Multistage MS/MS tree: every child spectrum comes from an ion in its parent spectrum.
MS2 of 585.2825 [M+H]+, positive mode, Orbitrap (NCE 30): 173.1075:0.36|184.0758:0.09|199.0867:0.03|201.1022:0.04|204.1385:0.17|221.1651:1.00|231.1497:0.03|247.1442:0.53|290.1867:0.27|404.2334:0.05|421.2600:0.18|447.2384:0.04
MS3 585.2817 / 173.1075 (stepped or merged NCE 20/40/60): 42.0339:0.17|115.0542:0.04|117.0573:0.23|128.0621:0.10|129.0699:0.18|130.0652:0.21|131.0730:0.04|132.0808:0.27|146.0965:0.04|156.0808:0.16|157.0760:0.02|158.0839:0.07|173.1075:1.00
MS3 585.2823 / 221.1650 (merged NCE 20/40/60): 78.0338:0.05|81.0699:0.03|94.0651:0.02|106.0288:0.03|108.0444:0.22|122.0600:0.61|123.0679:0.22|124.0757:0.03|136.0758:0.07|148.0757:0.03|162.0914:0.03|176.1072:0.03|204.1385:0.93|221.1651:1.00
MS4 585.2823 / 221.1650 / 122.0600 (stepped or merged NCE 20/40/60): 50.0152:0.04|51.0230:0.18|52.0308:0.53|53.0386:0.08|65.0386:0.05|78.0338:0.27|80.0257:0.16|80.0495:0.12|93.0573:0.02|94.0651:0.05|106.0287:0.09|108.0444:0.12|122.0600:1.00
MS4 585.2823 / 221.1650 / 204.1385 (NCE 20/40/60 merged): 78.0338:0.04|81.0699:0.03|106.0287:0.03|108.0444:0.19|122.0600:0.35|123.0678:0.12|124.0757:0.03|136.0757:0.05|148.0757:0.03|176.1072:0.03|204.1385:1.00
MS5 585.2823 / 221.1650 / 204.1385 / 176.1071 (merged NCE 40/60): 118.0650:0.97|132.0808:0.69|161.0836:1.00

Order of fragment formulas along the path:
C32H37N6O5+, minus C21H24N4O5 gives C11H13N2+
C32H37N6O5+, minus C19H16N4O4 gives C13H21N2O+, minus C6H13N gives C7H8NO+
C32H37N6O5+, minus C19H16N4O4 gives C13H21N2O+, minus H3N gives C13H18NO+, minus C2H4 gives C11H14NO+
{"formula": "C32H36N6O5", "smiles": "N(CC1(c2ccc(OC)cn2)CCCCC1)C(=O)C(C)(Cc1c[nH]c2ccccc12)NC(=O)Nc1ccc([N+](=O)[O-])cc1"}
